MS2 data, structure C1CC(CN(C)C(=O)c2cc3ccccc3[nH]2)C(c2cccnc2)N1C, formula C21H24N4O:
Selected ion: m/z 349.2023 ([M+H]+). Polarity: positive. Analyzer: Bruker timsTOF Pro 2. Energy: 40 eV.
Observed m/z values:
big peaks (>30%): [130.066 144.045]
mid-size peaks (5-30%): [96.081 116.050 132.081 163.124 173.108 175.123]
small peaks (<5%): [120.081 128.108 206.165 235.087]
Ion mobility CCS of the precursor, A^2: 188.2
